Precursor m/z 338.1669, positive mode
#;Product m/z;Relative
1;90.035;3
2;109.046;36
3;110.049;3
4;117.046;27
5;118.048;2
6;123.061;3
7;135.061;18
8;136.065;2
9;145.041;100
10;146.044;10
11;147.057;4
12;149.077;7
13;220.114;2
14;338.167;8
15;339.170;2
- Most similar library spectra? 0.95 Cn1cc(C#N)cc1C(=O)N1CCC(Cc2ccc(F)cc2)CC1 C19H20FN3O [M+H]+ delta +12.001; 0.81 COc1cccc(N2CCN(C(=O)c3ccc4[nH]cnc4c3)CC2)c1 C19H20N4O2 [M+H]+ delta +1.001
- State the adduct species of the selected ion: [M+H]+
- What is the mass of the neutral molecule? 337.1590
- Elemental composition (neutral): C20H20FN3O
- Any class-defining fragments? 109.046 = fluorobenzyl
- Proposed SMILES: O=C(c1cccc2[nH]ncc12)N1CCC(Cc2cccc(F)c2)CC1
- Which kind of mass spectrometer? Bruker timsTOF Pro 2
- CE: 40 eV
- CCS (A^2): 185.7
